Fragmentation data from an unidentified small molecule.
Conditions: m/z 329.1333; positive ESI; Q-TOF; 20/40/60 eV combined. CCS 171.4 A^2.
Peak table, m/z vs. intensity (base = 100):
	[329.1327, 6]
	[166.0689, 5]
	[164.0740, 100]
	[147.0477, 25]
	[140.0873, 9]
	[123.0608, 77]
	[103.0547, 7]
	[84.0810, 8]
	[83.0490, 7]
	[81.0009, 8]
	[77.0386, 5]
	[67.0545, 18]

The [M+H]+ assignment implies a neutral mass of 329.1333 - 1.0073 = 328.1260 Da.
formula_candidates=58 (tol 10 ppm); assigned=C15H21FN2O3S; error=+1.0 ppm; rdbe=6
Here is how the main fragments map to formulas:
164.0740 C6H14NO2S+, loss of C9H8FNO
147.0477 C6H11O2S+, loss of C9H11FN2O
140.0873 C8H11FN+, loss of C7H11NO3S
123.0608 C8H8F+, loss of C7H14N2O3S
67.0545 C5H7+, loss of C10H15FN2O3S
Bond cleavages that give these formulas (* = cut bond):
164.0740 *NCC1(CS(C)(=O)=O)CC1
147.0477 *CC1(CS(C)(=O)=O)CC1
140.0873 *NCc1ccc(C)c(F)c1
123.0608 *Cc1ccc(C)c(F)c1
The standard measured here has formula C15H21FN2O3S and structure c1(F)cc(CNC(=O)NCC2(CS(C)(=O)=O)CC2)ccc1C.
